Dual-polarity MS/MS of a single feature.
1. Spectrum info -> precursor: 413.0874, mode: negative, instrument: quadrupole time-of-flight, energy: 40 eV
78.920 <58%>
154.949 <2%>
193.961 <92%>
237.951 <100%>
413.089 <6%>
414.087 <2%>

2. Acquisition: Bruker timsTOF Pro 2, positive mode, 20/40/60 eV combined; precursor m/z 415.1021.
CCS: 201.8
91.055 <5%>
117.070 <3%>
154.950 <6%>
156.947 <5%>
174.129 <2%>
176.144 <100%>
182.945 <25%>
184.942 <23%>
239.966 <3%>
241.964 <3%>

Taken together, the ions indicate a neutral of 414.0947 from 413.0874 as [M-H]-; 414.0948 from 415.1021 as [M+H]+.
1. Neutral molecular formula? C21H23BrN2O2
2. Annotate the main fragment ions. from the [M-H]- precursor, 237.951 C9H5BrNO2-; 193.961 C8H5BrN-; 78.920 Br-
3. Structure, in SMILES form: O=C(NCC(=O)N1CCC(Cc2ccccc2)CC1)c1ccc(Br)cc1
4. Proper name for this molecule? N-[2-(4-benzylpiperidin-1-yl)-2-oxoethyl]-4-bromobenzamide
